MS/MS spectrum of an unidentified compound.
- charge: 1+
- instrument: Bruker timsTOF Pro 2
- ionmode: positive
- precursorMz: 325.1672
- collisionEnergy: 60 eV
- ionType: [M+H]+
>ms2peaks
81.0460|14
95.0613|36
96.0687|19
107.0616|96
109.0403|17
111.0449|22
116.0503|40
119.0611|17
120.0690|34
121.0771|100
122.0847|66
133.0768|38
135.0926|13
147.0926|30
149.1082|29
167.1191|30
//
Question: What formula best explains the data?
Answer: C18H20N4O2
Question: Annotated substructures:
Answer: amide; nitrile; benzene ring; imidazole
Question: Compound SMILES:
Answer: Cn1ccnc1C1OCCCC1C(=O)NCc1cccc(C#N)c1
Question: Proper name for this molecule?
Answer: (2R,3R)-N-[(3-cyanophenyl)methyl]-2-(1-methyl-1H-imidazol-2-yl)oxane-3-carboxamide
